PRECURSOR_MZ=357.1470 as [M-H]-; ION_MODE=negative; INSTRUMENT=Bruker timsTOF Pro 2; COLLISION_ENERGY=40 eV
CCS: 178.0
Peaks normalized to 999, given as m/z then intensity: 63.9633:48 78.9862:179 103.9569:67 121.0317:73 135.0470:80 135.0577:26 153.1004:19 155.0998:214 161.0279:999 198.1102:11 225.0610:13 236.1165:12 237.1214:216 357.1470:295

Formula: C14H25F3N2O3S
Smiles: CC1(C)CN(CC(F)(F)F)CCN1C(=O)CS(=O)(=O)C(C)(C)C
